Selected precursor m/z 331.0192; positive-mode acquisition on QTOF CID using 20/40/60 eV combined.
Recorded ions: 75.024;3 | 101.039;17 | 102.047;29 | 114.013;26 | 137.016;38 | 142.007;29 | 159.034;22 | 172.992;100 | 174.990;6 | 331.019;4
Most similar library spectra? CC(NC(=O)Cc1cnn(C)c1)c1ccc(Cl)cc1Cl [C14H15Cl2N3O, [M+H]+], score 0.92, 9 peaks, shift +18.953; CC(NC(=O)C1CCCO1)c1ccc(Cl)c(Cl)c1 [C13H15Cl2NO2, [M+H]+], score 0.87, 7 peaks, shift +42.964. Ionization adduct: [M+H]+. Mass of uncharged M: 330.0109. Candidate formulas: C7H9ClF2N6O3S (+1.8 ppm), C12H12Cl2N4OS (+3.1 ppm), C8H7F4N4O4P (-6.6 ppm), C20H7FO2S (-9.6 ppm), C9H12FO10P (-10.0 ppm); 117 CHNOPSFCl formulas within 10 ppm. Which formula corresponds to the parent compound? C12H12Cl2N4OS. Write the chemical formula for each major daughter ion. 172.992 C8H7Cl2+, 159.034 C4H7N4OS+, 142.007 C4H4N3OS+, 137.016 C8H6Cl+, 114.013 C3H4N3S+, 102.047 C8H6+, 101.039 C8H5+. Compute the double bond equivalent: 8. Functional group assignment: amide, thioether, benzene ring, aryl chloride. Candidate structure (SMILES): CC(NC(=O)CSc1nnc[nH]1)c1ccc(Cl)cc1Cl.
